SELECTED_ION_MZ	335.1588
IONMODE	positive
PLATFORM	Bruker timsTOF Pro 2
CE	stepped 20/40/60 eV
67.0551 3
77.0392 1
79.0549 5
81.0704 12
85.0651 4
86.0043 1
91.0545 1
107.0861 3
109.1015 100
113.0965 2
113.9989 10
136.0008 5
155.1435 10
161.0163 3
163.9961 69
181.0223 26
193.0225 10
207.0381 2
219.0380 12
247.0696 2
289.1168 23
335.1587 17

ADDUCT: [M+H]+
CANDIDATE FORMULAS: C16H25F2O3P (+1.8 ppm), C15H21F3N2O3 (+3.3 ppm), C9H23FN4O8 (+4.6 ppm), C23H23Cl (+8.1 ppm); 50 CHNOPSFCl formulas within 10 ppm
FORMULA: C15H21F3N2O3
FRAGMENTS: 289.1168 C13H16F3N2O2+; 181.0223 C5H4F3N2O2+; 163.9961 C5HF3NO2+; 109.1015 C8H13+; 81.0704 C6H9+
SMILES: CCOC1CC(NC(=O)c2ncoc2C(F)(F)F)C1(CC)CC
NAME: N-(3-ethoxy-2,2-diethylcyclobutyl)-5-(trifluoromethyl)-1,3-oxazole-4-carboxamide
